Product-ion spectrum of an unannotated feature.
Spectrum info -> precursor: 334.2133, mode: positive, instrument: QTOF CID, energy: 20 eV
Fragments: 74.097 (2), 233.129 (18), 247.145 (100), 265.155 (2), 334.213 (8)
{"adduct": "[M+H]+", "neutral_mass": "333.2052", "precursor_ion": "C18H28N3O3+", "fragments": "247.145 C14H19N2O2+; 233.129 C13H17N2O2+", "neutral_losses": "C4H9NO (morpholine) to 247.145", "formula": "C18H27N3O3", "rdbe": "7", "groups": "amide, aniline nitrogen, benzene ring, morpholine", "smiles": "O=C(c1ccc(C)c(NCC(=O)N(CC)CC)c1)N1CCOCC1"}
